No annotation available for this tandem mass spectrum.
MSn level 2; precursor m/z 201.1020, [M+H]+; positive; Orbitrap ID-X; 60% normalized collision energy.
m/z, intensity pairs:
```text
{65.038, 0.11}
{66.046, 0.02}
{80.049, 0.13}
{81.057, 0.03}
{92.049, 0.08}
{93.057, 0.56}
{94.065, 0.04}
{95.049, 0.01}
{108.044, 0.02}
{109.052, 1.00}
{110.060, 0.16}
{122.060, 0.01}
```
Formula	C12H12N2O
Smiles	Oc1ccccc1NCc1ccccn1
